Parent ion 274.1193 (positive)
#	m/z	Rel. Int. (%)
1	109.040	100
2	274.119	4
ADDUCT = [M+H]+
NEUTRAL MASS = 273.1113
CANDIDATE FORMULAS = C11H16FN3O4 (-1.7 ppm), C14H15N3O3 (+2.5 ppm), C8H16N7O2P (+6.3 ppm); 25 CHNOPSFCl formulas within 10 ppm
FORMULA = C14H15N3O3
FRAGMENTS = 109.040 C5H5N2O+
RDBE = 9
SMILES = Cn1cc(C(=O)NCC2COc3ccccc3O2)cn1
INSTRUMENT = Bruker timsTOF Pro 2
COLLISION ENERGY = 20 eV
CCS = 162.1
